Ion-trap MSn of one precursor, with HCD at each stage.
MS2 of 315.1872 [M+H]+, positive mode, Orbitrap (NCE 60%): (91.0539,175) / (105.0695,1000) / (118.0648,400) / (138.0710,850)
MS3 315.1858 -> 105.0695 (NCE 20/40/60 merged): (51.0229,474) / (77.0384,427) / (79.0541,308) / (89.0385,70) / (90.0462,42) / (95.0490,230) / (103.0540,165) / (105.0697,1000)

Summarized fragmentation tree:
C19H24FN2O+ -(C11H15FN2O)-> C8H9+
FORMULA	C19H23FN2O
SMILES	CN(C)C(CNC(=O)CCc1ccccc1)c1ccc(F)cc1
